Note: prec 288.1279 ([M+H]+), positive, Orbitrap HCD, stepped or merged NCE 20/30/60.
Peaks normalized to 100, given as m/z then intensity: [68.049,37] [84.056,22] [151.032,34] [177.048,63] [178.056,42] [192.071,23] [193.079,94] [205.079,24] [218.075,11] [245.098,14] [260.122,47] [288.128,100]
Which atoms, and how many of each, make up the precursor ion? C14H18N5S+. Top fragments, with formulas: 205.079 C11H13N2S+, 193.079 C10H13N2S+, 178.056 C9H10N2S+, 177.048 C9H9N2S+, 151.032 C7H7N2S+. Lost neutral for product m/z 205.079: C3H5N3. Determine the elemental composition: C14H17N5S. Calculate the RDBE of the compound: 9. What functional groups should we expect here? aniline nitrogen; benzene ring; thiazole. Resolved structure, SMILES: CC(C)c1nc2ccc(NCc3cnnn3C)cc2s1.
